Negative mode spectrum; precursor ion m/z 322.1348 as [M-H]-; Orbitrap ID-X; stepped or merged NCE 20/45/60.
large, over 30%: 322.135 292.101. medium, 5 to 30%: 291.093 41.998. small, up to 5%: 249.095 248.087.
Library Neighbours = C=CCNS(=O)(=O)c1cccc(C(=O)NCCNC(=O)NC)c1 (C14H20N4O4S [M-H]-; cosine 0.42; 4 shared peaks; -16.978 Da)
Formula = C19H18FN3O
Fragments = 292.101 C18H13FN2O-, 291.093 C18H12FN2O-, 41.998 CNO-
Groups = lactam; secondary amine; benzene ring; indole; aryl fluoride
Smiles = CNCc1ccc(-c2[nH]c3cc(F)cc4c3c2CCNC4=O)cc1
Name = Rucaparib
